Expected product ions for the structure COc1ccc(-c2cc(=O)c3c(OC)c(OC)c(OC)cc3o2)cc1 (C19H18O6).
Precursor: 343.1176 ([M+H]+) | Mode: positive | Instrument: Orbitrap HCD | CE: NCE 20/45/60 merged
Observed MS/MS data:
133.0648, 0.17
135.0441, 0.12
153.0182, 0.27 C7H5O4+
168.0418, 0.14
281.0815, 0.14 C17H13O4+
282.0895, 0.39 C17H14O4+
285.0764, 0.24 C16H13O5+
299.0923, 0.20 C17H15O5+
309.0767, 0.09 C18H13O5+
313.0717, 0.44 C17H13O6+
327.0870, 0.09 C18H15O6+
343.1177, 1.00 C19H19O6+
